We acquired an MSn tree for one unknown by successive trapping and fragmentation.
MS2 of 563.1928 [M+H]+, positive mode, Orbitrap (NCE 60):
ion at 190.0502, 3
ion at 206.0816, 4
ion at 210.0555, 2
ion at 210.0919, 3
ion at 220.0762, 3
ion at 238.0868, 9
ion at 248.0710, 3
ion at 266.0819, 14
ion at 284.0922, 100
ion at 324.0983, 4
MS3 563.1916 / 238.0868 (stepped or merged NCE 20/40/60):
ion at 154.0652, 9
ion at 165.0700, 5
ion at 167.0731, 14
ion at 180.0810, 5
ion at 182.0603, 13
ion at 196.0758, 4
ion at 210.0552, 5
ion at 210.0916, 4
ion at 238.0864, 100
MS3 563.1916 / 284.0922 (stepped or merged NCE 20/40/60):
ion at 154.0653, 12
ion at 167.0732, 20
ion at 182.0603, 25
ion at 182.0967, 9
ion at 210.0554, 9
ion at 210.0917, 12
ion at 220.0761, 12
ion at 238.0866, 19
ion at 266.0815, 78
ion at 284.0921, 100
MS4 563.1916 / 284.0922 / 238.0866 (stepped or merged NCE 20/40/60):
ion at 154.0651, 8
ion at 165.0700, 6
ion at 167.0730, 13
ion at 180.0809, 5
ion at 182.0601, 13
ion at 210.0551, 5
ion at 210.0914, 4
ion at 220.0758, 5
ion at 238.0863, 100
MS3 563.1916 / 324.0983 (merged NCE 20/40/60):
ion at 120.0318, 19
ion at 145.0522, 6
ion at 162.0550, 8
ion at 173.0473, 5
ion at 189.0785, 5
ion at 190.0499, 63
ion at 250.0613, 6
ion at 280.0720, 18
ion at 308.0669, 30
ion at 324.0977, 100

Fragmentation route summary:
C32H27N4O6+, minus C17H15N3O4 gives C15H12NO2+
C32H27N4O6+, minus C15H13NO2 gives C17H14N3O4+
{"formula": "C32H26N4O6", "smiles": "COc1cc2nccc(Oc3ccc(NC(=O)c4cc5c(n(-c6ccccc6)c4=O)CCCC5=O)nc3)c2cc1OC"}
